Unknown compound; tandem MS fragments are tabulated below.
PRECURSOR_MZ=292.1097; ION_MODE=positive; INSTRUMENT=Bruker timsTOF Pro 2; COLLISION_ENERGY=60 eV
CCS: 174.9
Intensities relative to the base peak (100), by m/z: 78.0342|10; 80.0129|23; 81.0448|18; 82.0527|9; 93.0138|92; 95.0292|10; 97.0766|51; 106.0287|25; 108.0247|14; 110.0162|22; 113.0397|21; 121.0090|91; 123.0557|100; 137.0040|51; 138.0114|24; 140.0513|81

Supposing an [M+H]+ ion, M works out to 292.1097 - 1.0073 = 291.1024 Da.
37 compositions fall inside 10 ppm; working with C14H14FN3O3 (+1.7 ppm; RDBE 9).
How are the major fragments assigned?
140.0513 C7H7FNO+, loss of C7H8N2O2
123.0557 C6H7N2O+, loss of C8H8FNO2
121.0090 C7H2FO+, loss of C7H13N3O2
97.0766 C5H9N2+, loss of C9H6FNO3
93.0138 C6H2F+, loss of C8H13N3O3
Assign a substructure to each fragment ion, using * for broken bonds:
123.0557 *C(=O)c1cc(C)nn1C
121.0090 *C(=O)c1ccc(*)cc1F
97.0766 *c1cc(C)nn1C
93.0138 *c1ccc(*)c(F)c1
Answer: C14H14FN3O3, COC(=O)c1ccc(NC(=O)c2cc(C)nn2C)cc1F
